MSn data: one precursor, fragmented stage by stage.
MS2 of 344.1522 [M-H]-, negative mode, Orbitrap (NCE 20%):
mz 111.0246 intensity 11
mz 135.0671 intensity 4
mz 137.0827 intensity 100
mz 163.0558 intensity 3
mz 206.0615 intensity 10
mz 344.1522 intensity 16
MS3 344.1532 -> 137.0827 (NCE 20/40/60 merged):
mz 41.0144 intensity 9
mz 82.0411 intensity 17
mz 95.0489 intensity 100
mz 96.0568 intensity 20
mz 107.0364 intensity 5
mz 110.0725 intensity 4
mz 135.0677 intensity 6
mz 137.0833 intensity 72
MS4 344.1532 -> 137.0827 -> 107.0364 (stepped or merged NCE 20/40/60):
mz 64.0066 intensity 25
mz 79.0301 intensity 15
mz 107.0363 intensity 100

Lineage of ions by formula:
C17H19FN5O2- -(C11H10FNO2)-> C6H9N4- -(C2H6)-> C4H3N4-
FORMULA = C17H20FN5O2
SMILES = Cc1nc2n(n1)CCN(C(=O)NC1CCCOc3cc(F)ccc31)C2
